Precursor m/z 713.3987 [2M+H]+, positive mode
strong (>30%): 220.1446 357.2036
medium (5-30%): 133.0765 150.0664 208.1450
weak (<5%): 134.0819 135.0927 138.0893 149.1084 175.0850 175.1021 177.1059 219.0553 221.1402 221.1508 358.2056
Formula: C18H24N6O2
Smiles: CCN1C(=O)CCC(CNC(=O)c2ccc(C)nn2)C1c1cnn(C)c1
Instrument: Bruker timsTOF Pro 2
Collision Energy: 20/40/60 eV combined
Ccs: 280.2
